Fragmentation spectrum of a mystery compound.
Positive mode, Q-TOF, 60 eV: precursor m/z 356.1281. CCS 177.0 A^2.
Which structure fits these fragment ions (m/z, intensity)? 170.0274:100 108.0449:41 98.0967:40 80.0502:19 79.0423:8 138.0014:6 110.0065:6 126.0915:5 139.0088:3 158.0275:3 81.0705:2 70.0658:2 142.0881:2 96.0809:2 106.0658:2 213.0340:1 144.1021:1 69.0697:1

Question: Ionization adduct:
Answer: [M+H]+
Question: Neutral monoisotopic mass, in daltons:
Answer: 355.1202
Question: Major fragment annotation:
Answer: 170.0274 C7H8NO2S+, 138.0014 C6H4NOS+, 126.0915 C7H12NO+, 110.0065 C5H4NS+, 108.0449 C6H6NO+, 98.0967 C6H12N+, 80.0502 C5H6N+, 79.0423 C5H5N+
Question: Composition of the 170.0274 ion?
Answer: C7H8NO2S+
Question: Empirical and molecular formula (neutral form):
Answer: C15H21N3O5S
Question: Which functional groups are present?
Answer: carboxylic acid; urea; pyridine; piperidine
Question: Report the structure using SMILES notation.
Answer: OC(=O)C1CN(C(=O)NCc2ncccc2S(C)(=O)=O)CCC1C
